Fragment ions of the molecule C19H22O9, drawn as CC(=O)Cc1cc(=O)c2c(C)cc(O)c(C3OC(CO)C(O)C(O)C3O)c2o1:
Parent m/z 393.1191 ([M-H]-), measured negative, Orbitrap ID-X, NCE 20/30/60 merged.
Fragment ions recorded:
{159.081, 2.8} <C11H11O->
{161.060, 9.1} <C10H9O2->
{171.045, 2.5} <C11H7O2->
{173.060, 4.9} <C11H9O2->
{189.055, 4.0} <C11H9O3->
{201.055, 6.1} <C12H9O3->
{202.063, 39.9} <C12H10O3->
{203.071, 35.9} <C12H11O3->
{213.055, 3.7} <C13H9O3->
{231.065, 8.6} <C13H11O4->
{245.081, 22.4} <C14H13O4->
{273.075, 100.0} <C15H13O5->
{303.086, 7.0} <C16H15O6->
{393.117, 57.4} <C19H21O9->
